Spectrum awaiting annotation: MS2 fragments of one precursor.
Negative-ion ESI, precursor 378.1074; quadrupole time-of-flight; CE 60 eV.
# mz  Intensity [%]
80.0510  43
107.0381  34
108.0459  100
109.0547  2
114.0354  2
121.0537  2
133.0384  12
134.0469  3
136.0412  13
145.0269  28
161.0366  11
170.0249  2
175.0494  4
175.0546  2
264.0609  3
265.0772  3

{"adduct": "[M-H]-", "neutral_mass": "379.1144", "precursor_ion": "C18H15F3N3O3-", "fragments": "145.0269 C7H4F3-; 134.0469 C7H6N2O-; 108.0459 C6H6NO-; 107.0381 C6H5NO-; 80.0510 C5H6N-", "formula": "C18H16F3N3O3", "rdbe": "11", "groups": "amide, lactam, benzene ring, pyridine, piperazine, trifluoromethyl", "smiles": "Cc1cc(C(=O)N2CCNC(=O)C2c2ccc(C(F)(F)F)cc2)cc(O)n1"}
